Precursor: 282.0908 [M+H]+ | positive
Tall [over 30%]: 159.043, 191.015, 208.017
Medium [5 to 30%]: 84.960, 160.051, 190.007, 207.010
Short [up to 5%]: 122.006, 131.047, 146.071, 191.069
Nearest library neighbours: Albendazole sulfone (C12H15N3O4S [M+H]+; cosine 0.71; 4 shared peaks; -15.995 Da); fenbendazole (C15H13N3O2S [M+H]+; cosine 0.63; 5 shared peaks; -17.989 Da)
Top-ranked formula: C12H15N3O3S
Q: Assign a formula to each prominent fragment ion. 208.017 C8H6N3O2S+, 191.015 C8H5N3OS+, 159.043 C8H5N3O+
Molecule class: Organoheterocyclic compounds > Benzimidazoles
Structural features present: methoxy; carbamate; benzene ring; imidazole
Annotation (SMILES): C(CC)[S+]([O-])c1ccc2nc(NC(=O)OC)[nH]c2c1
Identify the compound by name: Ricobendazole
MS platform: Orbitrap ID-X
Energy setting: NCE 60
